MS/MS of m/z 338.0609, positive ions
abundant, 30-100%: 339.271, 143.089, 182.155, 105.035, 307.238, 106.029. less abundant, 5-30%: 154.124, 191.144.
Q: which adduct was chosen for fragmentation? [M+H]+
What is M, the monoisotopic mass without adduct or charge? 337.0538
Give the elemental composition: C13H16BrN5O
Functional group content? amide, benzene ring, aryl bromide
Propose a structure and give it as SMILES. CN(C)C(=O)CCCn1nnc(-c2ccc(Br)cc2)n1
MS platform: Bruker timsTOF Pro 2
Collision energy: stepped 20/40/60 eV
Collision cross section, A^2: 241.6
